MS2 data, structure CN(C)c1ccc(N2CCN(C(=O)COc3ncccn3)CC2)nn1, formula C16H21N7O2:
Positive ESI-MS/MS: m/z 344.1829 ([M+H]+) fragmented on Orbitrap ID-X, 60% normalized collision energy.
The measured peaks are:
质荷比;相对强度;归属
109.039;1.00;C5H5N2O+
120.055;0.28;C6H6N3+
139.098;0.26;C6H11N4+
151.097;0.32;C7H11N4+
163.098;0.74;C8H11N4+
165.113;0.47;C8H13N4+
206.140;0.31;C10H16N5+
208.156;0.36;C10H18N5+
